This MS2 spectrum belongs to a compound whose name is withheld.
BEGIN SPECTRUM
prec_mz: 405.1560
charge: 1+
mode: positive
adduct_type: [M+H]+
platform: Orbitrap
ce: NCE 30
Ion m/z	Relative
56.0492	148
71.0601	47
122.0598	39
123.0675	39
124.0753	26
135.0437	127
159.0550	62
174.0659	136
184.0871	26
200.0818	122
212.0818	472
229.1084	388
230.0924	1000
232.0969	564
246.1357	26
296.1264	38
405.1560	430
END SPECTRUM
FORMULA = C22H20N4O4
SMILES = O=C(CC1COc2ccccc2O1)N1CC(n2nc(-c3ccncc3)ccc2=O)C1
